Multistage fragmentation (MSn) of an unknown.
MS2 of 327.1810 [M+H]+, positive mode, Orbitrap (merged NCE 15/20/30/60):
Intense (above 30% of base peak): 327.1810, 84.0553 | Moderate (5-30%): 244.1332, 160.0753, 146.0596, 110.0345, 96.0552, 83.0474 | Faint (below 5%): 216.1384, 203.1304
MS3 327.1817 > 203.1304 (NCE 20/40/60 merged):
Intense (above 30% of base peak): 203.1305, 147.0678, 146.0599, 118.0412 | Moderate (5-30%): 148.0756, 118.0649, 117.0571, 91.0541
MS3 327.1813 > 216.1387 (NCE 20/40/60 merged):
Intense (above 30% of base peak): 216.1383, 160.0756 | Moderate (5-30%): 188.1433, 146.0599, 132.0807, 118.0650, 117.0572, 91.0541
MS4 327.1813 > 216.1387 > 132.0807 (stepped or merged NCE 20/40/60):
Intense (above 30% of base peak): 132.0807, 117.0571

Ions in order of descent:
C18H23N4O2+ -(C5H6N3O)-> C13H17NO+
C18H23N4O2+ -(C4H5N3O)-> C14H18NO+ -(C5H8O)-> C9H10N+
Give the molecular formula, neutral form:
C18H22N4O2
Give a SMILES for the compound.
C(CC(C)C)n1ccc2c(OCC(=O)Nc3ncc[nH]3)cccc21
